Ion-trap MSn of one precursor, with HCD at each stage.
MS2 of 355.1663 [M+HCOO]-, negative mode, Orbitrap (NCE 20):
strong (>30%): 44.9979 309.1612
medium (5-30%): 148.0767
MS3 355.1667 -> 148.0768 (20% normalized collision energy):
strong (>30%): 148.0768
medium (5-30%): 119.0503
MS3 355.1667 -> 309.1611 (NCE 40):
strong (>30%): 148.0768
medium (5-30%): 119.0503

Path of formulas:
C20H23N2O4- -(C11H13NO3)-> C9H10NO-
C20H23N2O4- -(CH2O2)-> C19H21N2O2-
Formula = C19H22N2O2
Smiles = Cc1cccc(CCNC(=O)N2CCc3ccc(O)cc3C2)c1
